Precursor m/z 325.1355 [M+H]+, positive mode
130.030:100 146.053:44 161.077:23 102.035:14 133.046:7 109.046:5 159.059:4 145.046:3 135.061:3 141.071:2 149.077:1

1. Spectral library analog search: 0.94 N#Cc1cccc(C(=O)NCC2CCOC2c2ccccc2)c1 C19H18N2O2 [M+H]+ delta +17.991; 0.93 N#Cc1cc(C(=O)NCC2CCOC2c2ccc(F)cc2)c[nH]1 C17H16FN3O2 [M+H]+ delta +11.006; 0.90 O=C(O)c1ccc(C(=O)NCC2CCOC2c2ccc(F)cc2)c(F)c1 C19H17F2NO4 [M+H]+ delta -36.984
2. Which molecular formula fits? C19H17FN2O2
3. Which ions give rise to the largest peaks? 161.077 C11H10F+, 146.053 C10H7F+, 145.046 C10H6F+, 133.046 C9H6F+, 109.046 C7H6F+
4. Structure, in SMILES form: C(=O)(NCC1CCOC1c1ccc(F)cc1)c1ccc(C#N)cc1
5. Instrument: Bruker timsTOF Pro 2
6. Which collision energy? 40 eV
7. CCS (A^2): 183.0
